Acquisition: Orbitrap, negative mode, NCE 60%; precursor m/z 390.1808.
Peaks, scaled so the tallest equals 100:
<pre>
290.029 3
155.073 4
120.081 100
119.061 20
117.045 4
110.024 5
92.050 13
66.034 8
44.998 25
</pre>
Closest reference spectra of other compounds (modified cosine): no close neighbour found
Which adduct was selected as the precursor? [M+HCOO]-
Molecular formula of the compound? C22H23N3O
In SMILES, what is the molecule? Cc1ccc(NC(=O)N2CCn3cccc3C2c2ccccc2)cc1C
